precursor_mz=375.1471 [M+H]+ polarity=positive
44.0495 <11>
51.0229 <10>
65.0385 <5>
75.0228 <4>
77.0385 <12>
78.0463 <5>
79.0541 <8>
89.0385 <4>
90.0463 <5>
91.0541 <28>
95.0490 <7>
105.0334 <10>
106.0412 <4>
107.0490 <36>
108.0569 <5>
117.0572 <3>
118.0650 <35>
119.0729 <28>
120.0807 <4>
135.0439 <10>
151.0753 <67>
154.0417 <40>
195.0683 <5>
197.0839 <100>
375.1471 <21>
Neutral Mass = 374.1397
Formula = C20H23ClN2O3
Fragments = 197.0839 C10H14ClN2+; 154.0417 C8H9ClN+; 151.0753 C9H11O2+; 118.0650 C8H8N+; 107.0490 C7H7O+
Smiles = COc1ccc(CC(=O)N2CCN(c3ccc(Cl)cc3)CC2)cc1OC
Instrument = Orbitrap ID-X, MSn scans merged into one pseudo-MS2
Collision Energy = NCE 20/30/40/60 merged
